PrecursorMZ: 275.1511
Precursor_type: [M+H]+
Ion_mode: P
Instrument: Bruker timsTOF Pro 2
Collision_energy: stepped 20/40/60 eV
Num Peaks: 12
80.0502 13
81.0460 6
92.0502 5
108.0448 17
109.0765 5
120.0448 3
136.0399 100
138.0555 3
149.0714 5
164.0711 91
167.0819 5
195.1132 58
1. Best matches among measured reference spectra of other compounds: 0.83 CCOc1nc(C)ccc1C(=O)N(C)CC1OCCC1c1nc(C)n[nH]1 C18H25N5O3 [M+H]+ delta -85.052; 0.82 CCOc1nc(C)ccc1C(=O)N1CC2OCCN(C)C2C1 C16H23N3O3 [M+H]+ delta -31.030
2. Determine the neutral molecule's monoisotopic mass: 274.1430
3. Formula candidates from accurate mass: C9H21F3N4S (-0.3 ppm), C12H23N2O3P (-2.9 ppm), C14H18N4O2 (+3.1 ppm), C14H26OS2 (+4.8 ppm), C9H18F4N4O (+7.8 ppm); 13 CHNOPSFCl formulas within 10 ppm
4. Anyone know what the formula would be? C14H18N4O2
5. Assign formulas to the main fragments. 195.1132 C10H15N2O2+, 164.0711 C9H10NO2+, 136.0399 C7H6NO2+
6. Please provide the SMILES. [nH]1cnc(CN(C)C(=O)c2ccc(C)nc2OCC)c1
